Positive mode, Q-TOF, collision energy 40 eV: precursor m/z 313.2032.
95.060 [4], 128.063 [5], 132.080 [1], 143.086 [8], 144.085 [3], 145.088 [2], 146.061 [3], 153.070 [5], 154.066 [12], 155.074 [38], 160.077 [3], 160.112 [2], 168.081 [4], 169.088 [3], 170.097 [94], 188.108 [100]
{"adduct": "[M+H]+", "formula": "C18H24N4O", "fragments": "188.108 C12H14NO+, 170.097 C12H12N+, 155.074 C11H9N+, 154.066 C11H8N+, 143.086 C11H11+", "smiles": "Cc1ccc(N2CCCC2)c(C(=O)N(C)Cc2nccn2C)c1", "name": "N,5-dimethyl-N-[(1-methyl-1H-imidazol-2-yl)methyl]-2-(pyrrolidin-1-yl)benzamide"}
